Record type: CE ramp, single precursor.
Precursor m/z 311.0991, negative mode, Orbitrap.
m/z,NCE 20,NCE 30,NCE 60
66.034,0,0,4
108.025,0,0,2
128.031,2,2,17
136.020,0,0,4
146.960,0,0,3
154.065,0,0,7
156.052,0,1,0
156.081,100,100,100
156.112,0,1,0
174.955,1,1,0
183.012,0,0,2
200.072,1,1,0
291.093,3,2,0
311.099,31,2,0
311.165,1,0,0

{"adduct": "[M-H]-", "fragments": "156.081 C11H10N-; 128.031 C6H4F2N-", "formula": "C18H14F2N2O", "smiles": "O=C(Nc1cc(F)ccc1F)C(c1ccccc1)n1cccc1"}
